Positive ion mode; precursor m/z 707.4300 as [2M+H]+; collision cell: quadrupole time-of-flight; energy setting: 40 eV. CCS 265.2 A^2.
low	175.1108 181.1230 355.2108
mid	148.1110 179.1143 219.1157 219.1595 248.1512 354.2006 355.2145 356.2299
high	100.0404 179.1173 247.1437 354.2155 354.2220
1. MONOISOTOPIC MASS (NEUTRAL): 353.2103
2. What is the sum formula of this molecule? C21H27N3O2
3. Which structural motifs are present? amide, aniline nitrogen, benzene ring
4. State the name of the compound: N-methyl-N-{[(4-methylphenyl)carbamoyl]methyl}-2-{[2-(propan-2-yl)phenyl]amino}acetamide
5. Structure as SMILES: Cc1ccc(NC(=O)CN(C)C(=O)CNc2ccccc2C(C)C)cc1
